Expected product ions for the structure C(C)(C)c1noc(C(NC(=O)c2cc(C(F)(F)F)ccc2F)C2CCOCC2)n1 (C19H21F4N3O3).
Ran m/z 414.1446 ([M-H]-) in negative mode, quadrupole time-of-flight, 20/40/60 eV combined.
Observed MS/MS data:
mz:92.9959 ab:5
mz:143.0117 ab:61
mz:163.0182 ab:55
mz:181.0624 ab:72
mz:232.0576 ab:4
mz:252.0649 ab:43
mz:267.0756 ab:7
mz:279.0754 ab:3
mz:282.0751 ab:12
mz:295.0701 ab:5
mz:297.0864 ab:43
mz:298.0767 ab:7
mz:302.0817 ab:4
mz:309.0735 ab:6
mz:325.0814 ab:100
mz:394.1391 ab:3
mz:414.1453 ab:93
